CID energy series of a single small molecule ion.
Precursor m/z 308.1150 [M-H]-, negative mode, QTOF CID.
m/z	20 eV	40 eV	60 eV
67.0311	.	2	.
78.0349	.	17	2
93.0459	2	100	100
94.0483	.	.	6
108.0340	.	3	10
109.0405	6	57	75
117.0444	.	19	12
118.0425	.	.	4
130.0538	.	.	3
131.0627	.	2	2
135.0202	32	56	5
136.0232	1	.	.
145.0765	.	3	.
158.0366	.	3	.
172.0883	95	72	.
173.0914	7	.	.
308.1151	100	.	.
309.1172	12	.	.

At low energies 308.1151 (C16H14N5O2-) dominates the spectrum; 93.0459 (C5H5N2-) does so at high energies.
- From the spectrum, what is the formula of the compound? C16H15N5O2
- SMILES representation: CCc1c(C(=O)Nc2cccnc2O)cnn1-c1ccccn1
- Name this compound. 5-ethyl-N-(2-hydroxypyridin-3-yl)-1-(pyridin-2-yl)-1H-pyrazole-4-carboxamide
